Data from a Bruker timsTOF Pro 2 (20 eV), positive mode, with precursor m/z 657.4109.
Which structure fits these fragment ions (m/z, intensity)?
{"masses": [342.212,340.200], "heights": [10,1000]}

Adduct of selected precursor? [2M+Na]+
Which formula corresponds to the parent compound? C18H27N3O2
What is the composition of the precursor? C36H54N6NaO4+
